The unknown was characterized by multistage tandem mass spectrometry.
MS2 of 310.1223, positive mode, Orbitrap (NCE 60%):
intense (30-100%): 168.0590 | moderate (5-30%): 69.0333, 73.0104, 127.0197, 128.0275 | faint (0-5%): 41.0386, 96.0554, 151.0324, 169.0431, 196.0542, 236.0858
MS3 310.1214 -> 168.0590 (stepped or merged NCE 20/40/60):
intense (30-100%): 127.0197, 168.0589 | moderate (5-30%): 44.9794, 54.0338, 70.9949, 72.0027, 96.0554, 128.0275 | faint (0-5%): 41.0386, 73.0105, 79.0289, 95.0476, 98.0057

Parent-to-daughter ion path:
C14H20N3O3S+ -(C7H10O3)-> C7H10N3S+
{"adduct": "[M+H]+", "formula": "C14H19N3O3S", "smiles": "CCOC(=O)C(CC)Sc1ccc(NC(=O)C2CC2)nn1"}
